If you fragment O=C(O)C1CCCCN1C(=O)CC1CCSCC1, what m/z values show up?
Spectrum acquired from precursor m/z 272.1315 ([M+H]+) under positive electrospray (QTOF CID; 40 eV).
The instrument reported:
Tall, 30-100%: [84.0814 [C5H10N+], 99.0270 [C5H7S+], 115.0581 [C6H11S+]]
Medium, 5-30%: [81.0708 [C6H9+], 130.0865 [C6H12NO2+], 143.0526 [C7H11OS+]]
CCS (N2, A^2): 225.2
